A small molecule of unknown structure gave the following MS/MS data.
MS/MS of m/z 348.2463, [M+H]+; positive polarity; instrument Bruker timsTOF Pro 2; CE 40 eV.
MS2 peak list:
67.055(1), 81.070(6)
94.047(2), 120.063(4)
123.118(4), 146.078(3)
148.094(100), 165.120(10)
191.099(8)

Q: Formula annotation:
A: C17H31F2N3O2
Q: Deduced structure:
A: CC(CO)(NC(=O)NC1CCN(CC(F)F)CC1)C1CCCCC1
